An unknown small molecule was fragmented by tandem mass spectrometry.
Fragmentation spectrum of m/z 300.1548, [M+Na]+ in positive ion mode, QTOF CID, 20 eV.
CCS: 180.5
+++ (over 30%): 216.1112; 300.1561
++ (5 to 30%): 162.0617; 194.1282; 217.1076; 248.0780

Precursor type [M+Na]+; M(neutral) = 300.1548 - 22.9892 = 277.1656 Da.
Within 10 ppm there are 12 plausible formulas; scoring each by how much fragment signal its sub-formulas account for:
C14H22F3NO +0.8 ppm, 88%
C12H19N7O +1.7 ppm, 88%
C9H20FN7O2 -2.4 ppm, 88%
C7H19F4N7 +6.4 ppm, 62%
C16H23NO3 -8.0 ppm, 76%
Fragment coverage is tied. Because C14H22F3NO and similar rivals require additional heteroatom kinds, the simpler C12H19N7O is chosen (+1.7 ppm; RDBE 7).
MS2 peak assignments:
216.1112 C10H15N3NaO+, loss of C2H4N4
194.1282 C10H16N3O+, loss of C2H3N4Na
Candidate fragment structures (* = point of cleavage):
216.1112 *C(C)NC(=O)c1cc(C)n(C(C)C)n1
194.1282 *C(C)NC(=O)c1cc(C)n(C(C)C)n1
The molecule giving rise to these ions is Cc1cc(C(=O)NC(C)c2nnnn2C)nn1C(C)C (C12H19N7O).
